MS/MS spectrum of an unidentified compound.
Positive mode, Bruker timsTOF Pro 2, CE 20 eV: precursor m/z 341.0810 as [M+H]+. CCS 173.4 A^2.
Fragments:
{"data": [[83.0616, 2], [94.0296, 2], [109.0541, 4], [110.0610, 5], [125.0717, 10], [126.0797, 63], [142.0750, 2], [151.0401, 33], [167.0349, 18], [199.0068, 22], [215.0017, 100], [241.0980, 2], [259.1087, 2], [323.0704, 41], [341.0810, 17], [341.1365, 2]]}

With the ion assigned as [M+H]+, the free molecule has mass 341.0810 - 1.0073 = 340.0737.
Taking C14H16N2O6S from the 114 candidates at 10 ppm (+2.4 ppm error, RDBE 8).
MS2 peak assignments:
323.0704 C14H15N2O5S+, loss of water (H2O)
215.0017 C8H7O5S+, loss of C6H10N2O
199.0068 C8H7O4S+, loss of C6H10N2O2
151.0401 C8H7O3+, loss of C6H10N2O3S
126.0797 C6H10N2O+, loss of C8H7O5S
125.0717 C6H9N2O+, loss of C8H8O5S
110.0610 C6H8NO+, loss of C8H9NO5S
The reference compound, CCc1noc(C)c1NS(=O)(=O)c1ccc(OC)c(C(=O)O)c1, has the formula C14H16N2O6S.
